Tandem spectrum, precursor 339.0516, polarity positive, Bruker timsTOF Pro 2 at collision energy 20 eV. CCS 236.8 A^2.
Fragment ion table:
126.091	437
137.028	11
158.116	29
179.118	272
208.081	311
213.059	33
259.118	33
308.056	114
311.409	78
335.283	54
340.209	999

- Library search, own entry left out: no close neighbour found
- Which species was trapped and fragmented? [M+H]+
- So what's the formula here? C13H11ClF4N2O2
- Predicted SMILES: NC(=O)C1CC(F)CN1C(=O)c1ccc(Cl)c(C(F)(F)F)c1
